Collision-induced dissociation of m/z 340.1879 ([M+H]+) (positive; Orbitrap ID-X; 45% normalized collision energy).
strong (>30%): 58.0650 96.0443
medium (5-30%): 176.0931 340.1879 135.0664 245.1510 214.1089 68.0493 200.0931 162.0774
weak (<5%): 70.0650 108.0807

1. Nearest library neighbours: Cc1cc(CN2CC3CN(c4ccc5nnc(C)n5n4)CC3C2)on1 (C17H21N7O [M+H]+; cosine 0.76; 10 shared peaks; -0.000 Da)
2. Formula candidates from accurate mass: C13H26FN3O6 (+0.2 ppm), C17H21N7O (-0.4 ppm), C14H22FN7O2 (-3.8 ppm); 17 CHNOPSFCl formulas within 5 ppm
3. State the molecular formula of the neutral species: C17H21N7O
4. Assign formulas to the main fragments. 245.1510 C12H17N6+, 214.1089 C11H12N5+, 200.0931 C10H10N5+, 176.0931 C8H10N5+, 135.0664 C6H7N4+, 96.0443 C5H6NO+, 68.0493 C4H6N+, 58.0650 C3H8N+
5. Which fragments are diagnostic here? 70.0650 = pyrrolinium (proline/pyrrolidine immonium)
6. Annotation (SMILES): Cc1cc(CN2CC3CN(c4ncnc5c4ncn5C)CC3C2)on1
